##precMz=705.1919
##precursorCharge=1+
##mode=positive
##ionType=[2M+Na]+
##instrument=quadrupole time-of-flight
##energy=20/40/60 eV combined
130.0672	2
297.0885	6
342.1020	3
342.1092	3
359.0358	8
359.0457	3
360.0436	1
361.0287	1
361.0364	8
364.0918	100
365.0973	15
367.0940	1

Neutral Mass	341.1012
Formula	C17H15N3O5
Smiles	NC(=O)C1Cc2ccccc2N1C(=O)COc1ccc([N+](=O)[O-])cc1
Name	(2S)-1-[2-(4-nitrophenoxy)acetyl]-2,3-dihydro-1H-indole-2-carboxamide
